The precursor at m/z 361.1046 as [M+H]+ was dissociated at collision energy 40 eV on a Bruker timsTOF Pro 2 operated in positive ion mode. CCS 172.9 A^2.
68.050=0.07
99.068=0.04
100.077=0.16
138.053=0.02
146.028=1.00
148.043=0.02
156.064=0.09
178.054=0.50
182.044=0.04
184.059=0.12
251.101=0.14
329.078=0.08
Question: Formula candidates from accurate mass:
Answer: C13H23F2O5PS (+0.4 ppm), C12H19F3N2O5S (+1.8 ppm), C15H18F6OS (-2.6 ppm), C11H17N6O6P (+7.2 ppm); 123 CHNOPSFCl formulas within 10 ppm
Question: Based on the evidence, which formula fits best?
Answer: C12H19F3N2O5S
Question: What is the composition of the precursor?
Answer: C12H20F3N2O5S+
Question: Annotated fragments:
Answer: 329.078 C11H16F3N2O4S+; 251.101 C10H14F3N2O2+; 178.054 C6H12NO3S+; 100.077 C5H10NO+; 68.050 C4H6N+
Question: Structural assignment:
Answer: COC1CC(C(=O)N2CCC(O)(C(F)(F)F)C2)N(S(C)(=O)=O)C1
Question: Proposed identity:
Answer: 1-[(2R,4S)-1-methanesulfonyl-4-methoxypyrrolidine-2-carbonyl]-3-(trifluoromethyl)pyrrolidin-3-ol
